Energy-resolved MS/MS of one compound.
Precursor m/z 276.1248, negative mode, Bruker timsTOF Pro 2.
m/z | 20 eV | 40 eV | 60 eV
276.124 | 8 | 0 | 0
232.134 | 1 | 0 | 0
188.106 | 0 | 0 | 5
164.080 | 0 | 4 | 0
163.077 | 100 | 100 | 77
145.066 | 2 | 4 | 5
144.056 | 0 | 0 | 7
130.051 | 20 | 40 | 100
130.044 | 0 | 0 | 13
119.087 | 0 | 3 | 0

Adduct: [M-H]-
Fragments: 130.051 C5H8NO3-; 130.044 C9H6O-
Formula: C15H19NO4
Smiles: C1COCC(C(=O)O)N1C(=O)CC(C)c1ccccc1
